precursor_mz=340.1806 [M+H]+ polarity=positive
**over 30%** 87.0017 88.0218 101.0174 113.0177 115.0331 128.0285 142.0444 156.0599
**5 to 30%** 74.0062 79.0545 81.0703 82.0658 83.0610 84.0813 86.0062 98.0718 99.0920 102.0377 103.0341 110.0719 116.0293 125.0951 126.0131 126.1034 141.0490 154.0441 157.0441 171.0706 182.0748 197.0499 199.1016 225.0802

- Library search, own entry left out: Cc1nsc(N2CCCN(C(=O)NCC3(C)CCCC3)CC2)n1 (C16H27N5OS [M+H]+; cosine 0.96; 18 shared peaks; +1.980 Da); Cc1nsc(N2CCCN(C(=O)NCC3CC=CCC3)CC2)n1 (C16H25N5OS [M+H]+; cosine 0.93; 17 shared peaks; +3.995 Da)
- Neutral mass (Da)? 339.1729
- Provide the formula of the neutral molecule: C15H25N5O2S
- Tentative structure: Cc1nsc(N2CCCN(C(=O)NC3CCC(O)CC3)CC2)n1
- Which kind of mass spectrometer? Bruker timsTOF Pro 2
- Which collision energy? 60 eV
- CCS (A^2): 176.0
